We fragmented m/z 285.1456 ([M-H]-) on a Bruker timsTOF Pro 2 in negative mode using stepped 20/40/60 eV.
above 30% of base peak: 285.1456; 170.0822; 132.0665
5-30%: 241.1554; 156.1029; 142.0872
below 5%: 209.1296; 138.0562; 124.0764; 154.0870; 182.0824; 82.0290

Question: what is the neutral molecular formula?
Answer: C13H22N2O5
Question: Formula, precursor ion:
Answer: C13H21N2O5-
Question: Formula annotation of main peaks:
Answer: 241.1554 C12H21N2O3-, 209.1296 C11H17N2O2-, 170.0822 C8H12NO3-, 156.1029 C8H14NO2-, 142.0872 C7H12NO2-, 138.0562 C7H8NO2-, 132.0665 C5H10NO3-
Question: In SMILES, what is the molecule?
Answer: O=C(O)C(CCOC)NC(=O)C1CC(=O)N(C(C)C)C1
